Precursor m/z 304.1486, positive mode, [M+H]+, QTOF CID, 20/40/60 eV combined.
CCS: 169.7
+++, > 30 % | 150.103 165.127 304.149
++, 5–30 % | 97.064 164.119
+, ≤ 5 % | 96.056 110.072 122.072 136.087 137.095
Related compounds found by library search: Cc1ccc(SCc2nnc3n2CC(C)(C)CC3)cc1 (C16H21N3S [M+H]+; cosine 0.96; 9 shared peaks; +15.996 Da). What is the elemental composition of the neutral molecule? C16H21N3OS. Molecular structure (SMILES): COc1ccccc1SCc1nnc2n1CC(C)(C)CC2.
